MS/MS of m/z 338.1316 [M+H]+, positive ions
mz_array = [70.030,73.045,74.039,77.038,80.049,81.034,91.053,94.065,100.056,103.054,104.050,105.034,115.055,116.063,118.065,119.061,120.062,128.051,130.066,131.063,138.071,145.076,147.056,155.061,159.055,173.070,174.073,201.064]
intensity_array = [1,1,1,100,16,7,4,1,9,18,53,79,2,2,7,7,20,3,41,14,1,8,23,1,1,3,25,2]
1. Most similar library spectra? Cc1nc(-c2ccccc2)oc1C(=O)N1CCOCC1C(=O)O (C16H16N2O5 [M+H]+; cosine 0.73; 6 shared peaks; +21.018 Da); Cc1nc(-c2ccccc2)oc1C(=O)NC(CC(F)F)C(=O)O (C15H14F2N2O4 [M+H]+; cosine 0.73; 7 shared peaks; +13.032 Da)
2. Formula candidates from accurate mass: C9H23ClF2N5O2P (-0.8 ppm), C16H17F2N3O3 (+1.6 ppm), C12H16FN9S (+2.9 ppm), C10H18F2N7O2P (+4.6 ppm); 60 CHNOPSFCl formulas within 10 ppm
3. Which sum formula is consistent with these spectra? C16H17F2N3O3
4. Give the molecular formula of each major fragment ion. 174.073 C8H10F2NO+; 147.056 C8H7N2O+; 145.076 C9H9N2+; 120.062 C5H8F2N+; 119.061 C7H7N2+; 100.056 C5H7FN+; 80.049 C5H6N+; 77.038 C6H5+
5. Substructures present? amide, alcohol, benzene ring, pyrrolidine
6. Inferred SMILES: O=C(CCc1nnc(-c2ccccc2)o1)N1CC(F)(F)CC1CO
7. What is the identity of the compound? 1-[4,4-difluoro-2-(hydroxymethyl)pyrrolidin-1-yl]-3-(5-phenyl-1,3,4-oxadiazol-2-yl)propan-1-one
8. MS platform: Bruker timsTOF Pro 2
9. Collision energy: 60 eV
10. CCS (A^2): 177.5
